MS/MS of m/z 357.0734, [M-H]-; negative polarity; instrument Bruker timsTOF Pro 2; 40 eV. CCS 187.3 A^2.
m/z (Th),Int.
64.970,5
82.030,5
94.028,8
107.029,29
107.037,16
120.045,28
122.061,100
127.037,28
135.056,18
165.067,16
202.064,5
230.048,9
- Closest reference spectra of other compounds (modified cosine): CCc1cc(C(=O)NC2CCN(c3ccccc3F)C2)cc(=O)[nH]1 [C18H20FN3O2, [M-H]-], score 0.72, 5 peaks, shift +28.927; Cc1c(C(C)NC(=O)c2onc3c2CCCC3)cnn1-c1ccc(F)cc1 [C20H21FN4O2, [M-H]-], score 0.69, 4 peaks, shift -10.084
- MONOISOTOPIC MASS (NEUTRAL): 358.0799
- Candidate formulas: C15H16F2N2O4S (+2.2 ppm), C17H18Cl2F2N2 (-2.3 ppm), C11H20Cl2F4N2O2 (-8.7 ppm); 135 CHNOPSFCl formulas within 10 ppm
- Formula: C15H16F2N2O4S
- Best-matching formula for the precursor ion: C15H15F2N2O4S-
- Annotated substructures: amide; sulfone; benzene ring; aryl fluoride
- What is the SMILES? Cc1cc(F)c(C(=O)N2CC3(C2)C(C(N)=O)CCS3(=O)=O)c(F)c1
